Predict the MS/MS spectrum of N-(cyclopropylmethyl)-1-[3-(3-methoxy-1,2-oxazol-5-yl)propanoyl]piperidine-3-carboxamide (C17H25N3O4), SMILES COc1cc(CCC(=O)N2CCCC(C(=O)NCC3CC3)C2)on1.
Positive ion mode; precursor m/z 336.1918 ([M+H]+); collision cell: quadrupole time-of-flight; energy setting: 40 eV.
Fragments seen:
84.0806: 481 = C5H10N+ / 111.0921: 23 = C6H11N2+ / 112.0392: 39 = C5H6NO2+ / 112.0760: 999 = C6H10NO+ / 126.0554: 180 = C6H8NO2+ / 154.0503: 96 = C7H8NO3+ / 154.1235: 27 = C9H16NO+ / 165.1387: 35 = C10H17N2+ / 183.1496: 90 = C10H19N2O+ / 237.1234: 31 = C12H17N2O3+
